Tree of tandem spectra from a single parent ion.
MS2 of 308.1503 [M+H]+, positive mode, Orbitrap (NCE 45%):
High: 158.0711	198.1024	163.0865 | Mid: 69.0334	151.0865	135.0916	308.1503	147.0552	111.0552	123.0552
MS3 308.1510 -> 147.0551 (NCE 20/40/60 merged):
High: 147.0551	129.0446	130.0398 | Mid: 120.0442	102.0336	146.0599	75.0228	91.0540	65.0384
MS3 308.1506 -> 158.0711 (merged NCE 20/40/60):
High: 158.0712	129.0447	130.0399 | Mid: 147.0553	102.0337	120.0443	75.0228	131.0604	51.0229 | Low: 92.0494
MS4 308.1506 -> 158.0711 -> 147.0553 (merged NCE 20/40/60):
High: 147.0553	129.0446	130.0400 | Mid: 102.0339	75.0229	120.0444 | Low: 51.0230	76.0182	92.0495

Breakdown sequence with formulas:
C17H18N5O+ -(C9H11N3)-> C8H7N2O+
C17H18N5O+ -(C8H10N2O)-> C9H8N3+
What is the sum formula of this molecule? C17H17N5O
Structure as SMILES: Cc1ccc(=O)n(CC2CN(c3cnc4ccccc4n3)C2)n1
